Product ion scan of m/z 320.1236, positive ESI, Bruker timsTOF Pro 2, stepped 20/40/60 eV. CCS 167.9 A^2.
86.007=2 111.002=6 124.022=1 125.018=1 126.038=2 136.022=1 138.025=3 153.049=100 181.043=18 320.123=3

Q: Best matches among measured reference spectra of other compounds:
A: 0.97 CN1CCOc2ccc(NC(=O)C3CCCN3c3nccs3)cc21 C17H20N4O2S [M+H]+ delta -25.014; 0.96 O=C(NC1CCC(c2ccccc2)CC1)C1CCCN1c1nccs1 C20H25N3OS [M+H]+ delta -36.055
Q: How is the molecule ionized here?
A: [M+H]+
Q: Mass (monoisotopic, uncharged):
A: 319.1155
Q: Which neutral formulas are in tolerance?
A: C12H21ClF3NO3 (+0.4 ppm), C16H18FN3OS (+2.7 ppm), C8H23ClN5O4P (-4.1 ppm), C16H21N3S2 (-4.3 ppm), C12H18FN3O6 (-5.1 ppm); 47 CHNOPSFCl formulas within 10 ppm
Q: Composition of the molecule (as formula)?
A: C16H18FN3OS
Q: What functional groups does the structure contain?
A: amide, benzene ring, pyrrolidine, thiazole, aryl fluoride
Q: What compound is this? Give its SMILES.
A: n1ccsc1N1CCCC1C(=O)N(C)Cc1cccc(F)c1
